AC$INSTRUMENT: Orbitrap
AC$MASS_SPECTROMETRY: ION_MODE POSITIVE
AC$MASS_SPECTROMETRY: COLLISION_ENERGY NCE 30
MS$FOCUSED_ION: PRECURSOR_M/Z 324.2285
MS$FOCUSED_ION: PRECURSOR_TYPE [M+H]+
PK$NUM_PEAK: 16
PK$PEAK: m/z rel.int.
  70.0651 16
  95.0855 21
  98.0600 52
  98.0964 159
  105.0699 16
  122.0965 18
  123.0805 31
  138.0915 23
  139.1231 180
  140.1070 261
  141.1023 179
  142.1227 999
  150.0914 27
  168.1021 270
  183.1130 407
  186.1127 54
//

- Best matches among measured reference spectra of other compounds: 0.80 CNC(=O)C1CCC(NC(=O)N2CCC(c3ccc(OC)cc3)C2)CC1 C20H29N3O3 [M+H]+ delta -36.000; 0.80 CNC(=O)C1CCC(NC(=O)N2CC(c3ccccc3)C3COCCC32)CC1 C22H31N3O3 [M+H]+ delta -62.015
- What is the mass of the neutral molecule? 323.2209
- What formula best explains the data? C17H29N3O3
- Report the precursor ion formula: C17H30N3O3+
- Structure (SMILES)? CC(=O)N1CCC(NC(=O)N2CCC(C3CCOC3)C2)C(C)C1
